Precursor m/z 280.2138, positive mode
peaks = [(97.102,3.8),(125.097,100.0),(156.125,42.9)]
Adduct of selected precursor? [M+H]+. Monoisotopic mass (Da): 279.2059. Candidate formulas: C14H25N5O (+2.2 ppm), C12H30N3O2P (-3.7 ppm), C13H30ClN3O (-4.4 ppm), C13H29NO5 (+7.0 ppm), C11H29N5OS (-9.9 ppm); 6 CHNOPSFCl formulas within 10 ppm. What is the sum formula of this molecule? C14H25N5O. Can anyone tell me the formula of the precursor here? C14H26N5O+. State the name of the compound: 2,2,3,3-tetramethyl-N-(propan-2-yl)-N-[2-(2H-1,2,3,4-tetrazol-5-yl)ethyl]cyclopropane-1-carboxamide. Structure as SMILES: CC(C)N(CCc1nn[nH]n1)C(=O)C1C(C)(C)C1(C)C. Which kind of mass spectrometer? Bruker timsTOF Pro 2. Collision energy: 20 eV. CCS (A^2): 168.6.
